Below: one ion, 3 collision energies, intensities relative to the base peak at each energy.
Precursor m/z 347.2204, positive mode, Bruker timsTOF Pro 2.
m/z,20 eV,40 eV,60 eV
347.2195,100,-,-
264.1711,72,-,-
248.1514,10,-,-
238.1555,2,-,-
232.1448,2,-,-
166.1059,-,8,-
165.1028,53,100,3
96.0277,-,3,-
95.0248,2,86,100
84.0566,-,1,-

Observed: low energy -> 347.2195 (C17H27N6O2+) base peak; high energy -> 95.0248 (C4H3N2O+) base peak.
- Fragmented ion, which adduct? [M+H]+
- Assign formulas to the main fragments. 264.1711 C14H22N3O2+, 165.1028 C9H13N2O+, 95.0248 C4H3N2O+
- Best-fit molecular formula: C17H26N6O2
- What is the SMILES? CCC(CC)n1ccc(C(=O)N2CC(OC)CC2c2nncn2C)n1
